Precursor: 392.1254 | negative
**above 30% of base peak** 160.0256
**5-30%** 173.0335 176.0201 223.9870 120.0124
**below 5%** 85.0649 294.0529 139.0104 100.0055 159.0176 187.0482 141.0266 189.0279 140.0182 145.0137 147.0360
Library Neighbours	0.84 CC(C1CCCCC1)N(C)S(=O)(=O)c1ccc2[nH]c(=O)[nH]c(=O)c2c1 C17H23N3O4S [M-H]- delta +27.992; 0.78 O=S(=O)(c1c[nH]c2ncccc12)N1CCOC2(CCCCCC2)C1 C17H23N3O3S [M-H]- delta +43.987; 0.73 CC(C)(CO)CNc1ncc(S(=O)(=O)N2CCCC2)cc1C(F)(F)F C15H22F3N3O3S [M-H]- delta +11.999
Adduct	[M-H]-
Neutral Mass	393.1334
Formula	C16H22F3N3O3S
Precursor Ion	C16H21F3N3O3S-
Rdbe	6
Smiles	O=S(=O)(c1cnc(NCCC2(O)CCC2)c(C(F)(F)F)c1)N1CCCC1
Instrument	Bruker timsTOF Pro 2
Collision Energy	60 eV
Ccs	187.1
